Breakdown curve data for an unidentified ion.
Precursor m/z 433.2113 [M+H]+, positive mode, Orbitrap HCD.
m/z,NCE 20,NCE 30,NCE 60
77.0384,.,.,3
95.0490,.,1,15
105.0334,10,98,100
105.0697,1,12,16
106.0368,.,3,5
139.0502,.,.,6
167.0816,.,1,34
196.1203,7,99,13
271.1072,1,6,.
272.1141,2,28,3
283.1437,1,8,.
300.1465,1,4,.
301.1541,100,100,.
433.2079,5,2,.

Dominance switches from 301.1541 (C17H21N2O3+) to 105.0334 (C7H5O+) across the collision energy range.
formula: C26H28N2O4
smiles: CCOc1cc(NC(=O)c2ccccc2)c(OCC)cc1NC(=O)CCc1ccccc1
